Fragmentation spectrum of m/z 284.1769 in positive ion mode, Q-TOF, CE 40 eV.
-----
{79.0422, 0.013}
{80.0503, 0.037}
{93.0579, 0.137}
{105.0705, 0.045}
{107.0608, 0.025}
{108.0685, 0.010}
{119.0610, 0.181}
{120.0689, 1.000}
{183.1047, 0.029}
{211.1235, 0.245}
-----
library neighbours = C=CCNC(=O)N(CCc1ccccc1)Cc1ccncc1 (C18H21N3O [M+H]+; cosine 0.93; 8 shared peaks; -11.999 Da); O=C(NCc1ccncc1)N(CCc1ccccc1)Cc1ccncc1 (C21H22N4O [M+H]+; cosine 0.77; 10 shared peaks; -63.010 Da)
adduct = [M+H]+
formula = C17H21N3O
fragments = 211.1235 C14H15N2+; 120.0689 C7H8N2+; 119.0610 C7H7N2+; 105.0705 C8H9+; 93.0579 C6H7N+
smiles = CCNC(=O)N(CCc1ccccc1)Cc1ccncc1
